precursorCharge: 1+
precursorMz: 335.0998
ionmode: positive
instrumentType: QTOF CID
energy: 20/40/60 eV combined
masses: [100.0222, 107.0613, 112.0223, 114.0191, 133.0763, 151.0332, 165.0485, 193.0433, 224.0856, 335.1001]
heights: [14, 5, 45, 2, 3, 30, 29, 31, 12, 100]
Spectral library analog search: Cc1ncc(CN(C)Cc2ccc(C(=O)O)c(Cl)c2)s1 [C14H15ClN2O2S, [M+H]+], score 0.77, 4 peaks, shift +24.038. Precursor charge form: [M+H]+. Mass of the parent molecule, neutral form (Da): 334.0922. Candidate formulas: C15H18N4OS2 (+1.0 ppm), C23H11FN2 (+5.7 ppm), C9H15ClN8O4 (+6.1 ppm); 89 CHNOPSFCl formulas within 10 ppm. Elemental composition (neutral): C15H18N4OS2. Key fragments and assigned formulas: 224.0856 C10H14N3OS+; 193.0433 C9H9N2OS+; 165.0485 C8H9N2S+; 151.0332 C7H7N2S+; 112.0223 C5H6NS+; 100.0222 C4H6NS+. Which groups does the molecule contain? amide; imidazole; thiazole. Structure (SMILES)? Cc1cn2c(CCC(=O)N(C)CCc3nccs3)csc2n1.
